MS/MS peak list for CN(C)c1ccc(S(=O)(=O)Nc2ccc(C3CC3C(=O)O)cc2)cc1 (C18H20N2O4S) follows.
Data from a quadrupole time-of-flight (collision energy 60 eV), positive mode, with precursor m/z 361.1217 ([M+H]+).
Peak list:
77.039 24 C6H5+
79.055 26 C6H7+
91.055 11 C7H7+
103.055 7 C8H7+
105.058 11 C7H7N+
106.066 75 C7H8N+
108.081 14 C7H10N+
115.056 4 C9H7+
117.058 5 C8H7N+
120.081 34 C8H10N+
121.089 100 C8H11N+
122.062 9
130.066 11 C9H8N+
132.081 12 C9H10N+
136.076 60 C8H10NO+
168.048 16 C8H10NOS+
CCS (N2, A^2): 175.0
